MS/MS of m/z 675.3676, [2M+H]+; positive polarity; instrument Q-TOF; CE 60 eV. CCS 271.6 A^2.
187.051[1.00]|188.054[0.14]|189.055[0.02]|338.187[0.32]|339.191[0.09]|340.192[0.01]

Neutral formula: C20H23N3O2
Structure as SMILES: O=C(c1ccc(-n2cc[nH]c2=O)cc1)N1CC(C2CC2)CC1C1CC1
